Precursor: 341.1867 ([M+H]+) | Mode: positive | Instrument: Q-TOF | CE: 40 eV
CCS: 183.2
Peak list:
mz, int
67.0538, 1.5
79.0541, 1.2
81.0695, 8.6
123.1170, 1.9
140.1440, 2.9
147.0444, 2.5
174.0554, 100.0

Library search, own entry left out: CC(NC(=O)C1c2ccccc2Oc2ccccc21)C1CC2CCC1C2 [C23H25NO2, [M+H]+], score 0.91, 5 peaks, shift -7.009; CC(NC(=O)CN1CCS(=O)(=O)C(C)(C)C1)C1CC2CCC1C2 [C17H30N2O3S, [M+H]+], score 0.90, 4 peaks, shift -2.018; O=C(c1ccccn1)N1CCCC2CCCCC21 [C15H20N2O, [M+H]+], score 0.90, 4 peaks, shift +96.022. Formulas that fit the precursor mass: C20H24N2O3 (+2.1 ppm), C12H28N4O5S (+4.1 ppm), C15H25ClN6O (+4.7 ppm), C13H21FN8O2 (+6.7 ppm), C18H23F3N2O (+9.3 ppm); 41 CHNOPSFCl formulas within 10 ppm. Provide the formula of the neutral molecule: C20H24N2O3. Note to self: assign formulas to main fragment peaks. 174.0554 C10H8NO2+, 81.0695 C6H9+. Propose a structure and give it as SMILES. Cc1ccc2c(c1)C(=O)N(CC(=O)N1CCCC1C1CCCC1)C2=O. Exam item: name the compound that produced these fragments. 2-[2-(2-cyclopentylpyrrolidin-1-yl)-2-oxoethyl]-5-methyl-2,3-dihydro-1H-isoindole-1,3-dione.
